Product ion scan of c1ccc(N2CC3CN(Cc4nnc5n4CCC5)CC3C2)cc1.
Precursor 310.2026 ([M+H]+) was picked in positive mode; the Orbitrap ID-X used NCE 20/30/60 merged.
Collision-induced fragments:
strong (>30%): 58.065 [C3H8N+] 310.203 [C18H24N5+] 201.139 [C13H17N2+]
medium (5-30%): 120.081 [C8H10N+] 158.096 [C11H12N+]
weak (<5%): 96.081 [C6H10N+]
